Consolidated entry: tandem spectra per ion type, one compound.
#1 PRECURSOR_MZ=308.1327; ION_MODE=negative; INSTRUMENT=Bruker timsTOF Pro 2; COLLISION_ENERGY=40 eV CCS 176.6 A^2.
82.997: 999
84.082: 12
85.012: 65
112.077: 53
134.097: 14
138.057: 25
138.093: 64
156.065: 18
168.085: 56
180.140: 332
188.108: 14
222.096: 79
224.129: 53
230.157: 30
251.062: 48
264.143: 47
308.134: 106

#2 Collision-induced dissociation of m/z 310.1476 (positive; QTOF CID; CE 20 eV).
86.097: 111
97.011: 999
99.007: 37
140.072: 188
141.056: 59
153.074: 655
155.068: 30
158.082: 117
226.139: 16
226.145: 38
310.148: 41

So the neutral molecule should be 309.1400 from 308.1327 as [M-H]-, 309.1403 from 310.1476 as [M+H]+.
- Molecular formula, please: C16H23NO3S
- Which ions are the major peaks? from the [M+H]+ precursor, 158.082 C7H12NO3+; 153.074 C9H13S+; 140.072 C7H10NO2+; 97.011 C5H5S+; 86.097 C5H12N+
- Translate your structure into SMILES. CC(C)CC(NC(=O)C1CCC(C(=O)O)C1)c1cccs1
